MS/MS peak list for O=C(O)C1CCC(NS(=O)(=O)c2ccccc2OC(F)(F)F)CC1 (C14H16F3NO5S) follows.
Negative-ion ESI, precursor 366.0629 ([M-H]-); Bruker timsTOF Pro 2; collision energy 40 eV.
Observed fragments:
HIGH [above 30% of base peak] at m/z 84.9913,239.9950.
MID [5-30%] at m/z 77.9661,124.0775,176.0326,322.0740,366.0649.
LOW [below 5%] at m/z 140.0719,153.9972,236.0756,280.0638.
Collision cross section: 172.6
